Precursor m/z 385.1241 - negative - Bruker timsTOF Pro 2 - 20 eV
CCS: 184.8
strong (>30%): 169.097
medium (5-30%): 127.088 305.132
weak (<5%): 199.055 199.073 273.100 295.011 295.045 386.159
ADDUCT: [M+HCOO]-
NEUTRAL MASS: 340.1257
PRECURSOR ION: C17H22FN2O5S-
FRAGMENTS: 305.132 C16H21N2O2S-, 169.097 C8H13N2O2-, 127.088 C6H11N2O-
FORMULA: C16H21FN2O3S
RDBE: 7
GROUPS: amide; methoxy; thioether; benzene ring; piperidine; aryl fluoride
SMILES: COc1ccc(F)cc1CSCC(=O)N1CCCCC1C(N)=O
